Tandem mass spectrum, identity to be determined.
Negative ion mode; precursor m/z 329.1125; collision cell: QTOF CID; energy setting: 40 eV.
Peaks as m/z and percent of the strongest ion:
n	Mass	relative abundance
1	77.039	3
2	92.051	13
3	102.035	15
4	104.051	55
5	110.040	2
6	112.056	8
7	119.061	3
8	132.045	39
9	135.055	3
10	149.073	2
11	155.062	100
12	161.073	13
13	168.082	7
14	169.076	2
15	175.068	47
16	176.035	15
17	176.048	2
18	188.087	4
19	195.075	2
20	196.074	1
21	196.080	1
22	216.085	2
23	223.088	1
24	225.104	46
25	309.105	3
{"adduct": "[M-H]-", "formula": "C15H17F3N2O3", "name": "3-({[(3S)-3-(trifluoromethyl)piperidine-1-carbonyl]amino}methyl)benzoic acid", "smiles": "O=C(O)c1cccc(CNC(=O)N2CCCC(C(F)(F)F)C2)c1"}
